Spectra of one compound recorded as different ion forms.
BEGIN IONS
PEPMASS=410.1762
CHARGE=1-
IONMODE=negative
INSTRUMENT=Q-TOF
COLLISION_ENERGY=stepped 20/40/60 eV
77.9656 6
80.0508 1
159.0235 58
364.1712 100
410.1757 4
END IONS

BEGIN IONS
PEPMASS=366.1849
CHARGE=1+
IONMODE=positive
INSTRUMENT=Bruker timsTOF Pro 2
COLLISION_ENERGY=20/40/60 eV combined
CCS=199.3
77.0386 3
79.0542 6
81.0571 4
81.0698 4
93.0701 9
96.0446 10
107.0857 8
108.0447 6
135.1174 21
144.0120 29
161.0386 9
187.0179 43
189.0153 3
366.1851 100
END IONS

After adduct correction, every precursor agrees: 365.1780 from 410.1762 as [M+HCOO]-; 365.1776 from 366.1849 as [M+H]+.
Formula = C18H27N3O3S
Fragments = from the [M+HCOO]- precursor, 364.1712 C18H26N3O3S-; 159.0235 C5H7N2O2S-; 77.9656 NO2S-
Smiles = NS(=O)(=O)c1cc(C(=O)NCCC23CC4CC(CC(C4)C2)C3)n(C)c1
Name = N-[2-(adamantan-1-yl)ethyl]-1-methyl-4-sulfamoyl-1H-pyrrole-2-carboxamide
